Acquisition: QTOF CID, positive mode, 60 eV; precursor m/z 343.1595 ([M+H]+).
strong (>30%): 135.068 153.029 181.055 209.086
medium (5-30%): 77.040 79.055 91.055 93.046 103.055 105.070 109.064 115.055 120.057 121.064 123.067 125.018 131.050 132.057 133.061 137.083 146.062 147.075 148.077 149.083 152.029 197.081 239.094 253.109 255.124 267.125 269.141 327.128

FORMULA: C18H22N4OS
SMILES: COc1cccc2c1CCN(c1cc(N3CCSCC3)ncn1)C2
